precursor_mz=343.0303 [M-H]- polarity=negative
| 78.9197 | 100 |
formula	C13H17BrN2O4
fragments	78.9197 Br-
smiles	C(O)COC1CCCN(C(=O)c2c[nH]c(=O)c(Br)c2)C1
instrument	Bruker timsTOF Pro 2
collision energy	60 eV
ccs	171.5
